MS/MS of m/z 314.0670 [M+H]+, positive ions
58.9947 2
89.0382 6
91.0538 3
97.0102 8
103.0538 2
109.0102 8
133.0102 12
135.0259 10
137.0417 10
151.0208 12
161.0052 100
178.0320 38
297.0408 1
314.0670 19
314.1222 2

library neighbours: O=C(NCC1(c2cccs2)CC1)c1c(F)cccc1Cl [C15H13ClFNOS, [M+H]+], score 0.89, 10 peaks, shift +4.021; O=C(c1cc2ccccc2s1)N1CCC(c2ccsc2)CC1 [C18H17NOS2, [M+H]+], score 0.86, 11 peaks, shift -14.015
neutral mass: 313.0595
formula: C17H15NOS2
precursor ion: C17H16NOS2+
groups: amide, benzene ring, thiophene
smiles: O=C(NCC1(c2ccsc2)CC1)c1cc2ccccc2s1
instrument: Orbitrap ID-X
collision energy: stepped or merged NCE 15/20/60
